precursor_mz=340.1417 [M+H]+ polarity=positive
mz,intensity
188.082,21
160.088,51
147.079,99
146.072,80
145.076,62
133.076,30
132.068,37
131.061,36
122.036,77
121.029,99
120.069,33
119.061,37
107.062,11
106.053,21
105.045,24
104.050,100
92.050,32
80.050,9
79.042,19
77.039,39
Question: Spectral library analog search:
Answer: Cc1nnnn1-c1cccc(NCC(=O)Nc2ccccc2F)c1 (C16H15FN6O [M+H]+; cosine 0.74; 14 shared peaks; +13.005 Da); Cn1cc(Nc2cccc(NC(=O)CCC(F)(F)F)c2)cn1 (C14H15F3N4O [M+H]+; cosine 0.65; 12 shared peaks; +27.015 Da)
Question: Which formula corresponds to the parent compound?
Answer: C17H17N5O3
Question: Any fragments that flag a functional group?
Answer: 77.039 = phenyl
Question: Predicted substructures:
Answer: amide; methoxy; benzene ring
Question: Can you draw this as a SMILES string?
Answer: COc1ccccc1OCC(=O)Nc1cccc(-n2nnnc2C)c1
Question: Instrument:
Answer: Bruker timsTOF Pro 2
Question: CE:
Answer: 60 eV
Question: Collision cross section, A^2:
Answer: 188.7
